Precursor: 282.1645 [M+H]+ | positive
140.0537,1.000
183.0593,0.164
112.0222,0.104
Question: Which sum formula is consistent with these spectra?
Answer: C14H23N3OS
Question: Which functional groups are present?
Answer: urea, thiazole
Question: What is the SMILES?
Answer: Cc1csc(CCCNC(=O)NC2CCCC2C)n1
Question: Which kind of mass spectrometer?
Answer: Bruker timsTOF Pro 2
Question: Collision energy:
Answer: 40 eV
